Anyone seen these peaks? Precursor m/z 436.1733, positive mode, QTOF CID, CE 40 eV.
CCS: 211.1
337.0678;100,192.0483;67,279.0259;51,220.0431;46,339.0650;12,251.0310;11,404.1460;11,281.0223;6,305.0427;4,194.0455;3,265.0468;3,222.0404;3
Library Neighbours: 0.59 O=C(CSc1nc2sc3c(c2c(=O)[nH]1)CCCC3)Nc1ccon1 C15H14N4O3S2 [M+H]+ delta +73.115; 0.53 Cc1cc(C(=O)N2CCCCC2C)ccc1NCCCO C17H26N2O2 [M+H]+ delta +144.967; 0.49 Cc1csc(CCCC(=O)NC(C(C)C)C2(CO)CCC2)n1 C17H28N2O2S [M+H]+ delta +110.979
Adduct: [M+H]+
Formula: C21H29N3O3S2
Fragments: 404.1460 C20H26N3O2S2+, 337.0678 C15H17N2O3S2+, 305.0427 C14H13N2O2S2+, 279.0259 C12H11N2O2S2+, 265.0468 C12H13N2OS2+, 251.0310 C11H11N2OS2+, 220.0431 C11H10NO2S+
Smiles: COCCn1c(SCC(=O)NC2CCCCC2)nc2sc3c(c2c1=O)CCCC3
